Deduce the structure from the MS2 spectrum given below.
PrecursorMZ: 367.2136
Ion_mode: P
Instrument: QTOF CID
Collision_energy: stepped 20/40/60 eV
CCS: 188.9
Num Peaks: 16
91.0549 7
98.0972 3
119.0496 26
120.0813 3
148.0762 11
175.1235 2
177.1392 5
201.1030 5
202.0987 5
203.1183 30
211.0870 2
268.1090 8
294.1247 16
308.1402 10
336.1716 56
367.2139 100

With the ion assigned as [M+H]+, the free molecule has mass 367.2136 - 1.0073 = 366.2063.
Within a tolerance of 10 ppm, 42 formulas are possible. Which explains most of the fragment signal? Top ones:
C12H28FN8O2P +1.7 ppm, 62%
C21H26N4O2 +2.0 ppm, 95%
C11H24F2N10O2 +3.1 ppm, 78%
C18H30ClF3N2 +3.7 ppm, 63%
C16H27ClN8 +4.4 ppm, 69%
Record: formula C21H26N4O2; mass accuracy +2.0 ppm; RDBE 11; chosen by fragment support.
Interpreting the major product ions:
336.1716 C20H22N3O2+, loss of methylamine (CH5N)
308.1402 C18H18N3O2+, loss of C3H9N
294.1247 C17H16N3O2+, loss of C4H11N
268.1090 C15H14N3O2+, loss of C6H13N
203.1183 C12H15N2O+, loss of C9H12N2O
148.0762 C9H10NO+, loss of C12H17N3O
119.0496 C8H7O+, loss of C13H20N4O
These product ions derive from CNC(=O)c1cccc(CNC(=O)c2ccc(N3CCC(C)CC3)nc2)c1, molecular formula C21H26N4O2.
